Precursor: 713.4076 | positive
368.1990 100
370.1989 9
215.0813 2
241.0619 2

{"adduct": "[2M+Na]+", "formula": "C16H31N3O3S", "groups": "sulfonamide, urea, piperidine, long alkyl chain", "smiles": "CS(=O)(=O)NCC1CCCCN1C(=O)NC1CCCCCCC1", "name": "N-cyclooctyl-2-(methanesulfonamidomethyl)piperidine-1-carboxamide", "instrument": "Bruker timsTOF Pro 2", "collision_energy": "40 eV", "ccs": "262.4"}
